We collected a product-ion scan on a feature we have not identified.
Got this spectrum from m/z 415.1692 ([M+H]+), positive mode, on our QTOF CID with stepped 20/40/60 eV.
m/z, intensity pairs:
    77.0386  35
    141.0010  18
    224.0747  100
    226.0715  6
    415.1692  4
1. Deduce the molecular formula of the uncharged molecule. C22H26N2O4S
2. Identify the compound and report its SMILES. COc1ccc2c(c1)CCCN2C(=O)C1CCCCN1S(=O)(=O)c1ccccc1
